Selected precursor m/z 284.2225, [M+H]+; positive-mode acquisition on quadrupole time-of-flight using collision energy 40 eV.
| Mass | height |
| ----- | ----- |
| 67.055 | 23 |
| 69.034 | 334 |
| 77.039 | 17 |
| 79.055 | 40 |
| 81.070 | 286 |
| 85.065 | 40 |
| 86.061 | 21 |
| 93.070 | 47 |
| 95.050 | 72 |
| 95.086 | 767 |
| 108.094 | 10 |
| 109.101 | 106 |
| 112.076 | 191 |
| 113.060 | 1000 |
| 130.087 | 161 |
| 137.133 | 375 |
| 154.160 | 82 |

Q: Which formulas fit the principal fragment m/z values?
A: 137.133 C10H17+; 113.060 C6H9O2+; 95.086 C7H11+; 81.070 C6H9+; 69.034 C4H5O+
Q: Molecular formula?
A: C16H29NO3
Q: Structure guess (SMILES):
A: CC1CC(C)(C)CC(CO)(NC(=O)C2CCOC2C)C1
